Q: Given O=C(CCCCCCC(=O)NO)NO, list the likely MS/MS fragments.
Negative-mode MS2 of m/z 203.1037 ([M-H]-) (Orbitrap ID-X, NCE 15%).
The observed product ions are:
# +++ (> 30 %)
41.9981 / 111.0811 / 203.1033
# ++ (5–30 %)
172.0975 / 173.0816
# + (≤ 5 %)
142.0870 / 170.0818 / 187.0846
